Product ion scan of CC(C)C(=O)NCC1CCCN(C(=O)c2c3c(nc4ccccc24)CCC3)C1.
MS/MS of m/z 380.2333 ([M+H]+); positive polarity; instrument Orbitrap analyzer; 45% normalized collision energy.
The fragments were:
|| Ion m/z || int || Ion ||
|| 96.080 || 4 || C6H10N+ ||
|| 98.096 || 3 || C6H12N+ ||
|| 168.080 || 100 || C12H10N+ ||
|| 170.096 || 6 || C12H12N+ ||
|| 196.075 || 84 || C13H10NO+ ||
|| 201.053 || 2 ||  ||
|| 310.191 || 27 || C19H24N3O+ ||
|| 380.233 || 4 || C23H30N3O2+ ||
